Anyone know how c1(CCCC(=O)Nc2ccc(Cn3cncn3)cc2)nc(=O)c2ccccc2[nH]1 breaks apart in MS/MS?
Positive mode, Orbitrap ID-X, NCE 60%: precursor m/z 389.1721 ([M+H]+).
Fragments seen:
<mz>215.0814 187.0863 106.0647</mz>
<rel>27 48 100</rel>
<label>"C12H11N2O2+" "C11H11N2O+" "C7H8N+"</label>
